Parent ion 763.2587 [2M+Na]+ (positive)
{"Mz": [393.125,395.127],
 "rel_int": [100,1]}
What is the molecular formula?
C20H22N2O3S
MS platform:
Bruker timsTOF Pro 2
Energy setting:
40 eV
Collision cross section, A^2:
262.7
